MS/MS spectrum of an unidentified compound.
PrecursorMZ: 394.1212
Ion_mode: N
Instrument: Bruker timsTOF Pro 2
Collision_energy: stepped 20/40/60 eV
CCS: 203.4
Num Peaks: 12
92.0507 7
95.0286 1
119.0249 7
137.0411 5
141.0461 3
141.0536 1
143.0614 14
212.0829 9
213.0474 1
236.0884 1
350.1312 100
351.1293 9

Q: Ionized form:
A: [M-H]-
Q: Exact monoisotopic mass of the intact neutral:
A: 395.1281
Q: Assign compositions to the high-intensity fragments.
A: 350.1312 C20H17FN3O2-, 212.0829 C12H10N3O-, 143.0614 C9H7N2-, 137.0411 C8H6FO-
Q: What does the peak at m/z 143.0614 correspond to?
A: C9H7N2-
Q: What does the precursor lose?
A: CO2 (carbon dioxide) to 350.1312
Q: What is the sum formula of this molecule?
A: C21H18FN3O4
Q: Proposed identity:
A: 5-[2-(2-fluorophenyl)morpholine-4-carbonyl]-1-phenyl-1H-pyrazole-3-carboxylic acid
Q: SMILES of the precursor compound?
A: O=C(O)c1cc(C(=O)N2CCOC(c3ccccc3F)C2)n(-c2ccccc2)n1
